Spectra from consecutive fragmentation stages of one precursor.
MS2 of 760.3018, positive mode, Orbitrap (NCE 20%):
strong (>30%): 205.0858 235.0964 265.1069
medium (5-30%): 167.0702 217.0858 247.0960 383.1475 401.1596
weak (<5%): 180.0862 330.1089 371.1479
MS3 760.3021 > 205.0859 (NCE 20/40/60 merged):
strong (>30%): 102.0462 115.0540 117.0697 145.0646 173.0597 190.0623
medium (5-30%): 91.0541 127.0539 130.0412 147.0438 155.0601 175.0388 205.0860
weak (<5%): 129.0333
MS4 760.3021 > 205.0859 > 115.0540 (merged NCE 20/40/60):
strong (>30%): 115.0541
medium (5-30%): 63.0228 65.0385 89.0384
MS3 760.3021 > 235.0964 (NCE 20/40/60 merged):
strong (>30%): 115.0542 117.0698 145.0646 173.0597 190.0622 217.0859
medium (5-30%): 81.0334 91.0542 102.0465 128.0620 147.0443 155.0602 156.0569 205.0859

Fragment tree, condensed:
C34H50NO18+ -(C22H37NO15)-> C12H13O3+ -(C3H6O3)-> C9H7+
C34H50NO18+ -(C21H35NO14)-> C13H15O4+
Adduct: [M+NH4]+
Formula: C34H46O18
Class: Lignans, neolignans and related compounds / Lignan glycosides
Smiles: C1(O)C(Oc2c(OC)cc(C3OCC4C(c5cc(OC)c(OC6OC(CO)C(O)C(O)C6O)c(OC)c5)OCC34)cc2OC)OC(CO)C(O)C1O
Name: Liriodendrin
